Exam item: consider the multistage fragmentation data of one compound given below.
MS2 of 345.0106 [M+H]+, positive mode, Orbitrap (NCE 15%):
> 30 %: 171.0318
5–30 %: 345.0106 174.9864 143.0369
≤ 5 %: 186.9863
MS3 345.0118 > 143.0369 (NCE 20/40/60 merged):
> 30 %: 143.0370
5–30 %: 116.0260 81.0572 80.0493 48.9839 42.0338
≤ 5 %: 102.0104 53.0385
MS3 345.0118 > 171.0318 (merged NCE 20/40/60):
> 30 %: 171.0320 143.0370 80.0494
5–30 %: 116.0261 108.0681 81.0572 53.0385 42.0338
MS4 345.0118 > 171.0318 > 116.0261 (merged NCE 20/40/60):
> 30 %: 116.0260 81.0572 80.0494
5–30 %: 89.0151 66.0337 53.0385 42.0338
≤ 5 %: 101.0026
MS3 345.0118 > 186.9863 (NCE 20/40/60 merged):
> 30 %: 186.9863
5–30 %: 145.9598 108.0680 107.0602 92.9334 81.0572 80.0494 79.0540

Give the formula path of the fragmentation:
C12H15BrClN4O+ -(C6H7BrN2O)-> C6H8ClN2+
C12H15BrClN4O+ -(C5H7BrN2)-> C7H8ClN2O+ -(C2HNO)-> C5H7ClN+
C12H15BrClN4O+ -(C6H7ClN2O)-> C6H8BrN2+
{"formula": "C12H14BrClN4O", "smiles": "Cc1nn(CC(=O)n2nc(C)c(Br)c2C)c(C)c1Cl", "name": "4-bromo-1-[(4-chloro-3,5-dimethyl-1H-pyrazol-1-yl)acetyl]-3,5-dimethyl-1H-pyrazole"}
